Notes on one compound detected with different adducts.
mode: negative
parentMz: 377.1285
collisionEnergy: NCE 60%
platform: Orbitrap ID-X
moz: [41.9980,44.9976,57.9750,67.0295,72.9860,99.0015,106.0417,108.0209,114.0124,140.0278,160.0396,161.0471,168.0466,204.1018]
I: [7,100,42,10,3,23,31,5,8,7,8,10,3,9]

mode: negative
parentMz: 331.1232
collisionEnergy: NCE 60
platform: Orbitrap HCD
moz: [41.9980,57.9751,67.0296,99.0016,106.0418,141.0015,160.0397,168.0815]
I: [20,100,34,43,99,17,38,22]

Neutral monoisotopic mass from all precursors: 332.1303 from 377.1285 as [M+HCOO]-; 332.1305 from 331.1232 as [M-H]-.
1. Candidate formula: C16H20N4O2S
2. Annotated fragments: from the [M-H]- precursor, 160.0397 C9H6NO2-, 99.0016 C3H3N2S-, 67.0296 C3H3N2-, 41.9980 CNO-
3. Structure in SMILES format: Cc1nnc(N2CC(NC(=O)c3ccc(OC(C)C)cc3)C2)s1
